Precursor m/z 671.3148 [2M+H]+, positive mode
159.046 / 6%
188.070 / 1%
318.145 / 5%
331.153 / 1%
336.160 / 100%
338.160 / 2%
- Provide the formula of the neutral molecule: C21H21NO3
- Ion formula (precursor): C42H43N2O6+
- What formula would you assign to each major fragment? 336.160 C21H22NO3+, 159.046 C10H7O2+
- Compound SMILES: Cc1cccc2cc(C(=O)N3CCC(CO)(c4ccccc4)C3)oc12
- Which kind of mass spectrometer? Bruker timsTOF Pro 2
- Which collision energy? 40 eV
